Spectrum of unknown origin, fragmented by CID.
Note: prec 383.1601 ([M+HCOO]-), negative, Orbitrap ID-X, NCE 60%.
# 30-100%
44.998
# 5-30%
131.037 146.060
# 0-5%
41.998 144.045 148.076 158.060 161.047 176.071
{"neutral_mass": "338.1630", "precursor_ion": "C21H23N2O5-", "fragments": "158.060 C10H8NO-, 146.060 C9H8NO-, 131.037 C8H5NO-", "formula": "C20H22N2O3", "rdbe": "11", "groups": "amide, benzene ring", "name": "N-{2-[3-(methylcarbamoyl)phenyl]ethyl}-3,4-dihydro-1H-2-benzopyran-5-carboxamide", "smiles": "CNC(=O)c1cccc(CCNC(=O)c2cccc3c2CCOC3)c1"}
